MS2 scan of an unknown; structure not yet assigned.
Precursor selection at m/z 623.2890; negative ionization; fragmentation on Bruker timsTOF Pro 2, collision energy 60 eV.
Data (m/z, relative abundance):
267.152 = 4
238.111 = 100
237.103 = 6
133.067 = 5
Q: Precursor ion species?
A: [2M-H]-
Q: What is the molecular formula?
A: C18H20N2O3
Q: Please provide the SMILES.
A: CCOc1ccc2c(c1)CN(C(C(=O)O)c1cccnc1)CC2
